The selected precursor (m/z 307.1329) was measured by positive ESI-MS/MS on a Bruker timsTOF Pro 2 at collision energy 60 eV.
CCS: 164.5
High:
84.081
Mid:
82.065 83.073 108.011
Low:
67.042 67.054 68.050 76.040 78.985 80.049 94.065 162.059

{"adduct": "[M+H]+", "candidate_formulas": "C12H22N2O5S (+2.2 ppm), C14H24Cl2N2O (-3.1 ppm), C15H18F4O2 (+4.3 ppm); 41 CHNOPSFCl formulas within 10 ppm", "formula": "C12H22N2O5S", "fragments": "108.011 C2H6NO2S+; 84.081 C5H10N+; 83.073 C5H9N+; 82.065 C5H8N+; 78.985 CH3O2S+; 68.050 C4H6N+", "smiles": "CC(C)N(CC(=O)O)C(=O)C1CCN(S(C)(=O)=O)CC1"}
